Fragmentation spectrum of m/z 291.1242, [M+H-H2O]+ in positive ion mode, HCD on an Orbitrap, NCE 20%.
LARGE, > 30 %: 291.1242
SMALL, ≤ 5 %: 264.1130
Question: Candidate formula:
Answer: C17H16N4O2
Question: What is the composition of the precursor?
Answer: C17H15N4O+
Question: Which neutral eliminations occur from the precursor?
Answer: CHN (hydrogen cyanide) to 264.1130
Question: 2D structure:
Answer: OC(CNc1ncnc2ncccc12)c1ccc2c(c1)CCO2
